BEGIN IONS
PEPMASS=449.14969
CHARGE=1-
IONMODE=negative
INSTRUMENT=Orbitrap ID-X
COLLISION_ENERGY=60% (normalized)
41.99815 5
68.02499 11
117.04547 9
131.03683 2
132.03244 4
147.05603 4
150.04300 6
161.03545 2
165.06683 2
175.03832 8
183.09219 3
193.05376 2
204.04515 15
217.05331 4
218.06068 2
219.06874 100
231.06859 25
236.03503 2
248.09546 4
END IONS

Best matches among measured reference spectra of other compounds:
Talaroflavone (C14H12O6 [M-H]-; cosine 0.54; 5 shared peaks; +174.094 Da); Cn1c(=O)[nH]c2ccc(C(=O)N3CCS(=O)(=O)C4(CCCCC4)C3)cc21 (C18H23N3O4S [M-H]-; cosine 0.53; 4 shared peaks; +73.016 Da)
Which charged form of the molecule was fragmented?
[M-H]-
Possible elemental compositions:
C23H23ClN6O2 (-0.3 ppm), C19H34Cl2F2O3S (-0.9 ppm), C23H25ClF6 (+4.6 ppm), C16H25F2N6O5P (-5.0 ppm); 128 CHNOPSFCl formulas within 5 ppm
Molecular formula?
C23H23ClN6O2
For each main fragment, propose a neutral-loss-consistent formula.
231.06859 C13H12ClN2-; 219.06874 C12H12ClN2-; 117.04547 C7H5N2-; 68.02499 C2H2N3-; 41.99815 CNO-
Fragment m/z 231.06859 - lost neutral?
C10H10N4O2
Any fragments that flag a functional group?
41.99815 = cyanate
How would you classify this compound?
Triazoles
Top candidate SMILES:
COc1ccc(-n2nccn2)c(C(=O)N2CCCC2(C)c2nc3c(C)c(Cl)ccc3[nH]2)c1
Proposed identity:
Nemorexant
